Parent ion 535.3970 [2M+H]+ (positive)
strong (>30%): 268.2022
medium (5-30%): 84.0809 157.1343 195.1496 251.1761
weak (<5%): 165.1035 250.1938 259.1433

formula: C14H25N3O2
smiles: CCC(=O)N1CCCN(C(=O)C2(N)CCCC2)CC1
instrument: Bruker timsTOF Pro 2
collision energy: 40 eV
ccs: 223.0
